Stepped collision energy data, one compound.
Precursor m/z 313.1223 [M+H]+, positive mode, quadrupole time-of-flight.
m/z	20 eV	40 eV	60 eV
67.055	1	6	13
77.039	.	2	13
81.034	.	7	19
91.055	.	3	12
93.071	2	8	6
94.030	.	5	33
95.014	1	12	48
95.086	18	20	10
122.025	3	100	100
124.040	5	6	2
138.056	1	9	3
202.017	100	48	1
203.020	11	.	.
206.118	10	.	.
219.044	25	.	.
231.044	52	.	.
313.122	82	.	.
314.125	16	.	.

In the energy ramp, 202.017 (C7H8NO4S+) starts as the base peak and 122.025 (C6H4NO2+) ends as it.
FRAGMENTS: 231.044 C8H11N2O4S+, 219.044 C7H11N2O4S+, 202.017 C7H8NO4S+, 122.025 C6H4NO2+, 95.086 C7H11+, 95.014 C5H3O2+, 94.030 C5H4NO+, 91.055 C7H7+
FORMULA: C14H20N2O4S
SMILES: CS(=O)(=O)NCc1ccc(C(=O)NCC2CC=CCC2)o1
